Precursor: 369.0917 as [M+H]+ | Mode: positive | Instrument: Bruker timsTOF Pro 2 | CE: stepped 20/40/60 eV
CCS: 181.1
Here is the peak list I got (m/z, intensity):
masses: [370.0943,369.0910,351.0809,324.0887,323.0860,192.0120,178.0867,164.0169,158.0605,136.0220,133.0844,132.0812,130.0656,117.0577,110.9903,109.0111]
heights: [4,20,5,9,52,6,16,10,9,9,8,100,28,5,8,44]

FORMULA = C19H16N2O4S
SMILES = O=C(O)C1Cc2ccccc2CN1C(=O)Cc1coc(-c2cccs2)n1
